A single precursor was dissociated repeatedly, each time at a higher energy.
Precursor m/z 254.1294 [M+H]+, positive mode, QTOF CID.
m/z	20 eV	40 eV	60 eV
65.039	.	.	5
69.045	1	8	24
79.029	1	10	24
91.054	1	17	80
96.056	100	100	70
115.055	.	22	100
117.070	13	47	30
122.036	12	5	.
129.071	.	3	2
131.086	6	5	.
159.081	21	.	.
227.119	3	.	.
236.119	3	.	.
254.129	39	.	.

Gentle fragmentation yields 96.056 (C4H6N3+) as the main ion, while stronger fragmentation makes 115.055 (C9H7+) the main ion.
FRAGMENTS	159.081 C11H11O+, 122.036 C5H4N3O+, 117.070 C9H9+, 115.055 C9H7+, 96.056 C4H6N3+, 91.054 C7H7+, 79.029 C4H3N2+
FORMULA	C15H15N3O
SMILES	C=CC(CC(=O)Nc1cnccn1)c1ccccc1
